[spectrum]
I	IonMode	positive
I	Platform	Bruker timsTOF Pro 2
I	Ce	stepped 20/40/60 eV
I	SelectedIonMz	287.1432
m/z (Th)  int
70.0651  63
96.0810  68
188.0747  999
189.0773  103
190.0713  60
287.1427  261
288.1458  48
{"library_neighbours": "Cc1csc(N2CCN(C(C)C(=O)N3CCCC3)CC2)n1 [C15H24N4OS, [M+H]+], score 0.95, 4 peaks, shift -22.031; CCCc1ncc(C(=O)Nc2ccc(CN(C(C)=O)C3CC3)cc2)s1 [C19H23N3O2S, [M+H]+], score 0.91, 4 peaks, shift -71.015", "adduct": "[M+H]+", "candidate_formulas": "C13H22N2O3S (+2.8 ppm), C12H24ClFO4 (+4.2 ppm), C10H21ClF2N4O (-4.4 ppm); 27 CHNOPSFCl formulas within 10 ppm", "formula": "C13H22N2O3S", "diagnostic_ions": "70.0651 = pyrrolinium (proline/pyrrolidine immonium)", "name": "3-[2-(pyrrolidine-1-carbonyl)pyrrolidin-1-yl]-1lambda6-thiolane-1,1-dione", "smiles": "C1CC(C(=O)N2CCCC2)N(C2CCS(=O)(=O)C2)C1"}
